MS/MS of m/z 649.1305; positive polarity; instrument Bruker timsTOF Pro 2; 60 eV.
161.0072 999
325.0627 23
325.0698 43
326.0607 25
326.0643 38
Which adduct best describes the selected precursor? [2M+H]+. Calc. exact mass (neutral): 324.0602. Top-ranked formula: C14H16N2O3S2. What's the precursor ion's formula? C28H33N4O6S4+.
